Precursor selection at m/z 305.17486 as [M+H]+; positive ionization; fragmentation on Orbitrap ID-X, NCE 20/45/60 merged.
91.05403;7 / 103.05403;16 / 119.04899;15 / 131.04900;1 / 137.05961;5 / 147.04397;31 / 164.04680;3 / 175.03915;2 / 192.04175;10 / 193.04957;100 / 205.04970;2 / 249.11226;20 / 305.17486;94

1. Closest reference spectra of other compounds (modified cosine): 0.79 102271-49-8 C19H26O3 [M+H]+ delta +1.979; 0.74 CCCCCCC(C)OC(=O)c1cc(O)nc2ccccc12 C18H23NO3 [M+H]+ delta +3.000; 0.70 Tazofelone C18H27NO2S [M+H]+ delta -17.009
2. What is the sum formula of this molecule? C18H24O4
3. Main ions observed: 249.11226 C14H17O4+; 193.04957 C10H9O4+; 192.04175 C10H8O4+; 147.04397 C9H7O2+
4. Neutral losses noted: C4H8 (butene) to 249.11226
5. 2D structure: CCCCOc1ccc2c(C)cc(=O)oc2c1OCCCC
